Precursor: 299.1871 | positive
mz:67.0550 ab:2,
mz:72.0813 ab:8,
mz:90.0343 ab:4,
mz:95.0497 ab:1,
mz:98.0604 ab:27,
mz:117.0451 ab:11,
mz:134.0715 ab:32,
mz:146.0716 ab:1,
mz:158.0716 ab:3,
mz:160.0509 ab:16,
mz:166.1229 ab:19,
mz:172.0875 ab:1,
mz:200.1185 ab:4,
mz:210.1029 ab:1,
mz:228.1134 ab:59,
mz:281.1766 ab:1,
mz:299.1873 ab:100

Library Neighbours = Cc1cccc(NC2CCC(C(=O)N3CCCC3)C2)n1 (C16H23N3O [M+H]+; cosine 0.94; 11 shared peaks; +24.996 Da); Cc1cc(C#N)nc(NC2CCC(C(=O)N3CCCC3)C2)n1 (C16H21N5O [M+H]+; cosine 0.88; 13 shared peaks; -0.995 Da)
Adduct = [M+H]+
Neutral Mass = 298.1794
Formula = C17H22N4O
Smiles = Cc1cc(C#N)cc(NC2CCC(C(=O)N3CCCC3)C2)n1
Instrument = Bruker timsTOF Pro 2
Collision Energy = 20/40/60 eV combined
Ccs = 174.8
